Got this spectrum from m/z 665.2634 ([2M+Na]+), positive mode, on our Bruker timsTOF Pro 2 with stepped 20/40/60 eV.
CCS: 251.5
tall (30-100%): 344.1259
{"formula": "C20H19NO3", "fragments": "344.1259 C20H19NNaO3+"}
